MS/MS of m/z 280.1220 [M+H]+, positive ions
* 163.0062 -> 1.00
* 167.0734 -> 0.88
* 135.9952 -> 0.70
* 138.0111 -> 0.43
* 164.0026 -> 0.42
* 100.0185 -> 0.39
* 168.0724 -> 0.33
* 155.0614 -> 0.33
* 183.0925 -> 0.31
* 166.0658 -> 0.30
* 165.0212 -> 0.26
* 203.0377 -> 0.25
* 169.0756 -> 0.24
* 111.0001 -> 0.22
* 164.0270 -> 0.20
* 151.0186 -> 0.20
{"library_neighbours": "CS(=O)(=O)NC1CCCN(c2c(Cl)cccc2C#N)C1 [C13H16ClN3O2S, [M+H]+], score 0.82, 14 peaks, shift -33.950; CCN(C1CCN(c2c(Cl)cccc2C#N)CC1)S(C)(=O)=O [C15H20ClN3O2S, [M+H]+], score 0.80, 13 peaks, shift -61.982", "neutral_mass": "279.1138", "formula": "C14H18ClN3O", "smiles": "N#Cc1cc(Cl)ccc1N1CCC(NCCO)CC1", "instrument": "Bruker timsTOF Pro 2", "collision_energy": "60 eV", "ccs": "163.2"}
